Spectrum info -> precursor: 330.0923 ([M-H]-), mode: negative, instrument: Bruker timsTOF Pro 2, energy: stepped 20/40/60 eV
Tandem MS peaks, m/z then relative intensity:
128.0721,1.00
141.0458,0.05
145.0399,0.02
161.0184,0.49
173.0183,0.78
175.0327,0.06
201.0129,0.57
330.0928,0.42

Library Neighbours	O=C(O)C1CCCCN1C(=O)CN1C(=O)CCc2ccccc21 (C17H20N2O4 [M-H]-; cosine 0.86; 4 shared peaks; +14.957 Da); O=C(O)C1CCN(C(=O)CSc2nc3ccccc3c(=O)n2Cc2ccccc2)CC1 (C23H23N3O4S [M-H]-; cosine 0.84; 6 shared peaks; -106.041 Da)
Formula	C16H17N3O3S
Fragments	201.0129 C10H5N2OS-; 175.0327 C9H7N2S-; 173.0183 C9H5N2S-; 161.0184 C8H5N2S-; 128.0721 C6H10NO2-
Smiles	O=C(O)C1CCN(C(=O)CSc2ncnc3ccccc23)CC1
